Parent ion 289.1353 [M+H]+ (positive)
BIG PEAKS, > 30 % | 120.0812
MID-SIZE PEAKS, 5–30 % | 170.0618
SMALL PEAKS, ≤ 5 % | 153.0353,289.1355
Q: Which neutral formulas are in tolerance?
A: C18H21ClO (-0.2 ppm), C8H19ClF2N6O (+1.1 ppm), C16H17FN2O2 (+2.1 ppm), C8H22ClFN6S (-6.6 ppm); 26 CHNOPSFCl formulas within 10 ppm
Q: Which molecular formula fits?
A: C16H17FN2O2
Q: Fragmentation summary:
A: 170.0618 C8H9FNO2+; 153.0353 C8H6FO2+; 120.0812 C8H10N+
Q: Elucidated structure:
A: COc1ccc(F)cc1C(=O)NCC(C)c1ccncc1
Q: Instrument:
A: Bruker timsTOF Pro 2
Q: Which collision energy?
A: 20 eV
Q: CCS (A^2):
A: 168.2
